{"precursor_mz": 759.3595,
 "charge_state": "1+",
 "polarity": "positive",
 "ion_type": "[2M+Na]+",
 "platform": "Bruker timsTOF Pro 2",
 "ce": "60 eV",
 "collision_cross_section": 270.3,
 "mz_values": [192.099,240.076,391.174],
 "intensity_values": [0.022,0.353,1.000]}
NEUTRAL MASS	368.1848
FORMULA	C20H24N4O3
PRECURSOR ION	C40H48N8NaO6+
SMILES	Cc1c(CC(=O)N2C(C(=O)O)CC3CCCCC32)nnn1-c1ccccc1
